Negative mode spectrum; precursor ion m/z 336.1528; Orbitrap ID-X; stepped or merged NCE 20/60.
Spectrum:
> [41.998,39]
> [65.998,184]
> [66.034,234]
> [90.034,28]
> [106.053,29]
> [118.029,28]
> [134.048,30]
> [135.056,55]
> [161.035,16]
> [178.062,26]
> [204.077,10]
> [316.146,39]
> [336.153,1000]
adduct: [M-H]-
neutral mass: 337.1602
neutral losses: FH (hydrogen fluoride) to 316.146
formula: C17H21F2N3O2
groups: amide; piperidine; pyrrolidine; pyrimidine
smiles: O=C(c1cnc(C2CC2)[nH]c1=O)N1C2CCC1CC(CC(F)F)C2
